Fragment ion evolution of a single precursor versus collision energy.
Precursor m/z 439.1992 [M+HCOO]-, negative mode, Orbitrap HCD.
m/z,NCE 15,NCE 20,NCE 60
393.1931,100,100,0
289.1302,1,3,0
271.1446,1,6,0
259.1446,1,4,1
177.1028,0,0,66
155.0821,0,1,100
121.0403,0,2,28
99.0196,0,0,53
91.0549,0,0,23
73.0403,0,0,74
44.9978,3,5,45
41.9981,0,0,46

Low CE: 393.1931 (C22H25N4O3-) most intense. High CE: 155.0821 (C7H11N2O2-) most intense.
fragments: 393.1931 C22H25N4O3-, 177.1028 C10H13N2O-, 155.0821 C7H11N2O2-, 121.0403 C6H5N2O-, 99.0196 C3H3N2O2-, 91.0549 C7H7-, 73.0403 C2H5N2O-, 41.9981 CNO-
formula: C22H26N4O3
smiles: O=C(CNC(=O)C1CCCN(C(=O)c2ccncc2)C1)NCCc1ccccc1
